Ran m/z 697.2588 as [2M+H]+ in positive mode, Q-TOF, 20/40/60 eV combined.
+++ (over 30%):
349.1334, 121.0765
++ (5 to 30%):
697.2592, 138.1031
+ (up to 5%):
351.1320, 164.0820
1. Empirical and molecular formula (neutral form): C16H20N4O3S
2. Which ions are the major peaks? 138.1031 C7H12N3+; 121.0765 C7H9N2+
3. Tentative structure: CS(=O)(=O)c1ccc(CNC(=O)NC2CCCc3cn[nH]c32)cc1
